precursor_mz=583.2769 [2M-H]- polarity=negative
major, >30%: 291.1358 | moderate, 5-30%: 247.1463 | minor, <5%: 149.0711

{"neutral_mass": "292.1423", "formula": "C15H20N2O4", "fragments": "291.1358 C15H19N2O4-; 247.1463 C14H19N2O2-", "smiles": "O=C(NCc1ccc(C(=O)O)cc1)NC1CCCOCC1", "instrument": "Bruker timsTOF Pro 2", "collision_energy": "40 eV", "ccs": "242.8"}
